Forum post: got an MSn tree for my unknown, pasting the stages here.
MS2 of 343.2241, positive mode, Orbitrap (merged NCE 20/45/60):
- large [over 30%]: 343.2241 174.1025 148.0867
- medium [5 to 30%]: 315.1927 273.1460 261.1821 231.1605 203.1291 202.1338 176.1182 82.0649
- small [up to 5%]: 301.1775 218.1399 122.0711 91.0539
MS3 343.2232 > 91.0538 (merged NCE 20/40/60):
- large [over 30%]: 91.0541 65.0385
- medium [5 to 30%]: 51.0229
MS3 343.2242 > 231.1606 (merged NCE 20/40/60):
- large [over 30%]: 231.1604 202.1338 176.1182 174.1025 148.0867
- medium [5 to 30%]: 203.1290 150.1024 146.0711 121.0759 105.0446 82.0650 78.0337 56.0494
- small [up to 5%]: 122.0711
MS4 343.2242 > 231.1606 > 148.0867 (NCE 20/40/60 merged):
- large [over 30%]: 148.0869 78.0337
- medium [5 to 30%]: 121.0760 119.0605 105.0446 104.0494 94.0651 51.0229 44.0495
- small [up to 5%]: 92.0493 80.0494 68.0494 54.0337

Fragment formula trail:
C18H27N6O+ -(C5H8N2O)-> C13H19N4+ -(C5H9N)-> C8H10N3+
1. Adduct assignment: [M+H]+
2. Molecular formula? C18H26N6O
3. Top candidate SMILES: CC(C)c1noc(CN2CCN(c3cc(C4CCC4)ncn3)CC2)n1
